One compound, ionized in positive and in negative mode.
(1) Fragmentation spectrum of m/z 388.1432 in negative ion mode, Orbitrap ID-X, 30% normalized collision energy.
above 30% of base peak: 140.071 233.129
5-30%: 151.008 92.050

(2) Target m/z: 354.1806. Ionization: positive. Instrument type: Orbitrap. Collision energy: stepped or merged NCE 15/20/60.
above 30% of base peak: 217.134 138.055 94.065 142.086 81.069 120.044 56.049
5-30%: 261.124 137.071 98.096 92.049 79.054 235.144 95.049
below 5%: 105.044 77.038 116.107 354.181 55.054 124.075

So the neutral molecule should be 353.1738 from 388.1432 as [M+Cl]-; 353.1733 from 354.1806 as [M+H]+.
Chemical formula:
C20H23N3O3
Main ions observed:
from the [M+Cl]- precursor, 233.129 C13H17N2O2-, 140.071 C7H10NO2-, 92.050 C6H6N-
What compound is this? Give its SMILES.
O=C(Nc1ccccc1)NC1CCCC(OC(=O)Nc2ccccc2)C1
